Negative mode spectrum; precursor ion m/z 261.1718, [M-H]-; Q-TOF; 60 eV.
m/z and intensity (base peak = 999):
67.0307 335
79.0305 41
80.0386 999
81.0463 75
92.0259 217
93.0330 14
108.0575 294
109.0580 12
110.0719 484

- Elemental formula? C14H22N4O
- Structural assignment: N(C)(Cc1cc[nH]n1)C(=O)NCC1(C2CC2)CCC1
